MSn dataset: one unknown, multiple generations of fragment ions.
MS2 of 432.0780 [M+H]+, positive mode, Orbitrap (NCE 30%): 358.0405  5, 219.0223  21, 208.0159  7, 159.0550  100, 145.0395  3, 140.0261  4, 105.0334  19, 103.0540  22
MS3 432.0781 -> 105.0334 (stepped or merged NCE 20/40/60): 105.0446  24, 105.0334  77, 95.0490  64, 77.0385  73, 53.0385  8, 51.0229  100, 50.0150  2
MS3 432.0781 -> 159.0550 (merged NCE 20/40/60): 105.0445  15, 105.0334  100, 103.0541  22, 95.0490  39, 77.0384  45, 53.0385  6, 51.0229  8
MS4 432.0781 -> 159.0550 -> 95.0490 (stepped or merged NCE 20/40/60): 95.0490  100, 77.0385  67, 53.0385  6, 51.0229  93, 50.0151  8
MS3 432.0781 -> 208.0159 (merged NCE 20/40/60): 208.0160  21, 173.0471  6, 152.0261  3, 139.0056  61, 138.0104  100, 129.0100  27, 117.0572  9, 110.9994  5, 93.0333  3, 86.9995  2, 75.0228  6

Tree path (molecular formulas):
C20H19ClN3O4S+ -(C10H12N2O2S)-> C10H7ClNO2+
Formula: C20H18ClN3O4S
Smiles: CCOC(=O)CN(C(=O)CSc1nnc(-c2ccccc2)o1)c1ccc(Cl)cc1
Name: ethyl (4-chloro{[(5-phenyl-1,3,4-oxadiazol-2-yl)sulfanyl]acetyl}anilino)acetate
